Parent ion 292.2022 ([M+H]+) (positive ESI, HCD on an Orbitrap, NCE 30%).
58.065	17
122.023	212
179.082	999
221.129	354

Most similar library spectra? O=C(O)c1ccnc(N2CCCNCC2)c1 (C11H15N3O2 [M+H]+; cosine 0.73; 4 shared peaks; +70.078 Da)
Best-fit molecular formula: C16H25N3O2
Elemental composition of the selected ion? C16H26N3O2+
Identify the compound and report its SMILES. CC(C)Oc1ccc(C(=O)NCC(C)N(C)C2CC2)cn1
